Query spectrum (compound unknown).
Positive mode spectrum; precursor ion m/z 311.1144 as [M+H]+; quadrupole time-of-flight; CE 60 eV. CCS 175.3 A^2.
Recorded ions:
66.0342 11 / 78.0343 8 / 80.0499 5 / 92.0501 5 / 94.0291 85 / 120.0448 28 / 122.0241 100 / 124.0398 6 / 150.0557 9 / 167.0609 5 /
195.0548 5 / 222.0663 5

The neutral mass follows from [M+H]+ as 311.1144 - 1.0073 = 310.1071 Da.
Formula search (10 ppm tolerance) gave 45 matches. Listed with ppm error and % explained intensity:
C16H14N4O3 +1.7 ppm, 100%
C10H15N8O2P +5.0 ppm, 100%
C9H11FN10O2 +6.7 ppm, 100%
Coverage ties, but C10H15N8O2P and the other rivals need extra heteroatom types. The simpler C16H14N4O3 is right (+1.7 ppm; RDBE 12).
Here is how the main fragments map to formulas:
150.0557 C8H8NO2+, loss of C8H7N3O
124.0398 C6H6NO2+, loss of C10H9N3O
122.0241 C6H4NO2+, loss of C10H11N3O
120.0448 C7H6NO+, loss of C9H9N3O2
94.0291 C5H4NO+, loss of C11H11N3O2
78.0343 C5H4N+, loss of C11H11N3O3
66.0342 C4H4N+, loss of C12H11N3O3
Structure: CCOc1ncccc1C(=O)Nc1ccc(-c2nnco2)cc1 (C16H14N4O3).
